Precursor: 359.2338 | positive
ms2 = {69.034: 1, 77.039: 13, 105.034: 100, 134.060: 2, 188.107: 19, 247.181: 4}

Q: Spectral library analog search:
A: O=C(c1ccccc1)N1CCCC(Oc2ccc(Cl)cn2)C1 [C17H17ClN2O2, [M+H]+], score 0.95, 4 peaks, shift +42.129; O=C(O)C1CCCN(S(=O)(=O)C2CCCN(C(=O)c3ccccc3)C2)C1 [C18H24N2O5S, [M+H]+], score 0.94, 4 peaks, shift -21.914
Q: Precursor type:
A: [M+H]+
Q: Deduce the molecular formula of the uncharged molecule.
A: C21H30N2O3
Q: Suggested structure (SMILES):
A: CCCN(C(=O)C1CCOC1C)C1CCN(C(=O)c2ccccc2)CC1
Q: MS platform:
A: Bruker timsTOF Pro 2
Q: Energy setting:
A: 40 eV
Q: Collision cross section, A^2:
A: 190.9
